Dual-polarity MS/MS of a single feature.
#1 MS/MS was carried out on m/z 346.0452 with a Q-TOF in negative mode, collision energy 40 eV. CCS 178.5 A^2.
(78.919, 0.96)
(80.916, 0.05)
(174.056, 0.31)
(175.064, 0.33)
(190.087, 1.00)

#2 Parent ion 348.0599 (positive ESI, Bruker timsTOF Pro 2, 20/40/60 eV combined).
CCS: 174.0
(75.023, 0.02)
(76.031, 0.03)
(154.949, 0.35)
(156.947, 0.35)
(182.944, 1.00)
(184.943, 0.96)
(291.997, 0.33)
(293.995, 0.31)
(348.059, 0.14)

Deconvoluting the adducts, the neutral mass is 347.0525 from 346.0452 as [M-H]-, 347.0526 from 348.0599 as [M+H]+.
Predicted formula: C17H18BrNO2. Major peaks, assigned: from the [M-H]- precursor, 190.087 C11H12NO2-; 175.064 C10H9NO2-; 174.056 C10H8NO2-; 78.919 Br-. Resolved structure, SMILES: CC(C)(C)c1ccc(O)c(NC(=O)c2ccccc2Br)c1.
